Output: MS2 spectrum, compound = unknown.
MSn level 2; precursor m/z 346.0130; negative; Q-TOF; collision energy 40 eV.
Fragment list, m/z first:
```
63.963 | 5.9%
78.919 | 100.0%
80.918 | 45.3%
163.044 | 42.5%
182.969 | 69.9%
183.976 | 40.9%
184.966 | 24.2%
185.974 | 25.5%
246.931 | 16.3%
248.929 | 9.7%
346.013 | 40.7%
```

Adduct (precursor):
[M-H]-
What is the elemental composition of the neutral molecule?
C13H18BrNO3S
Putative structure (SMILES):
Cc1cc(Br)ccc1NS(=O)(=O)CC1CCCCO1
Library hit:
N-(4-bromo-2-methylphenyl)-1-(oxan-2-yl)methanesulfonamide
